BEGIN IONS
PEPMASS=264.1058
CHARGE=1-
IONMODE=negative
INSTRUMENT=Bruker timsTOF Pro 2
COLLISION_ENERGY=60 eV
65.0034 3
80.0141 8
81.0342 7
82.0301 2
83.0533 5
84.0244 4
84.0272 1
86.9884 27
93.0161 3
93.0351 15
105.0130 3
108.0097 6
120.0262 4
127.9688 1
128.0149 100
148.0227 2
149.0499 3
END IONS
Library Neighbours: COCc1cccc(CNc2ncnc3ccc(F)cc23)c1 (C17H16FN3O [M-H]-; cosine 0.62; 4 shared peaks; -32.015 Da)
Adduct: [M-H]-
Formula: C11H17F2NO4
Fragments: 128.0149 C5H3FNO2-; 120.0262 C4H4F2NO-; 93.0351 C6H5O-; 86.9884 C3FO2-; 80.0141 C4H2NO-
Smiles: COC(=O)C(C)NC(=O)C(F)(F)C1(O)CCCC1
